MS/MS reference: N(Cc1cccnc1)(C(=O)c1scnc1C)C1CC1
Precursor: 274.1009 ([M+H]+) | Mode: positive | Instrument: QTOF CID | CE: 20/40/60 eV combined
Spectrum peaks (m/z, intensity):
30-100%: 93.057,126.001,274.101
5-30%: 70.995,92.050,98.006,106.066,119.061,132.081,165.048
0-5%: 80.049,117.058,130.066,133.078,148.100,191.064
CCS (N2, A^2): 164.9
